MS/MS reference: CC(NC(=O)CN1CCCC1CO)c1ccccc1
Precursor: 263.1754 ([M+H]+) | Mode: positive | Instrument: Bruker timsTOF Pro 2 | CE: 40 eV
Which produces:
Intense (above 30% of base peak): 114.0917 [C6H12NO+] 105.0703 [C8H9+] | Moderate (5-30%): 79.0547 [C6H7+] 103.0546 [C8H7+] 77.0389 [C6H5+] | Faint (below 5%): 96.0814 [C6H10N+] 85.0654 [C5H9O+] 84.0811 [C5H10N+] 70.0657 [C4H8N+]
